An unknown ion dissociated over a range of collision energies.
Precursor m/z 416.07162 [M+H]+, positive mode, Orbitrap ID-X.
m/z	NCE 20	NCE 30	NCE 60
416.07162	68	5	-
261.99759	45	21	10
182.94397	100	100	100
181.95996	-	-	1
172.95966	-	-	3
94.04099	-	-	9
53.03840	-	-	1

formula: C18H18BrN5O2
smiles: CCCc1cc(=O)nc(-n2nc(C)cc2NC(=O)c2ccccc2Br)[nH]1
